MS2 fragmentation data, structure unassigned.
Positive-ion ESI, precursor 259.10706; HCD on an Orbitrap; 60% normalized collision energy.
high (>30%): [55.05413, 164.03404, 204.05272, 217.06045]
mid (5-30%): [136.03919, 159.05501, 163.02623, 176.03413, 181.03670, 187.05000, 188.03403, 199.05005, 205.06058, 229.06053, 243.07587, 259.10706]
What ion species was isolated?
[M+H]+
Neutral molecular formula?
C14H14N2O3
Structural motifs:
carboxylic acid, benzene ring, pyrimidine
Enter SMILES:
c1(=O)c2ccc(C(=O)O)cc2nc2n1CCCCC2
